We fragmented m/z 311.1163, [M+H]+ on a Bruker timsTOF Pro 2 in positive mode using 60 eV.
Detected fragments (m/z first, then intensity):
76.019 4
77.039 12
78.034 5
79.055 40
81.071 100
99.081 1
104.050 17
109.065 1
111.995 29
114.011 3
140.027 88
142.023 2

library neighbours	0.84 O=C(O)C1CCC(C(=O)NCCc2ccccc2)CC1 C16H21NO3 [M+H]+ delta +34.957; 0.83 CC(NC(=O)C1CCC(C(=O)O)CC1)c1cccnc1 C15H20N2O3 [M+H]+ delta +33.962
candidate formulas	C15H19ClN2O3 (+1.9 ppm), C13H24ClO4P (-3.4 ppm), C13H15FN4O4 (+4.2 ppm), C13H23FO3S2 (+5.7 ppm); 46 CHNOPSFCl formulas within 10 ppm
formula	C15H19ClN2O3
fragments	140.027 C7H7ClN+, 81.071 C6H9+, 79.055 C6H7+
groups	carboxylic acid; amide; pyridine; aryl chloride
smiles	Clc1ccc(C(C)NC(=O)C2CCC(C(=O)O)CC2)nc1
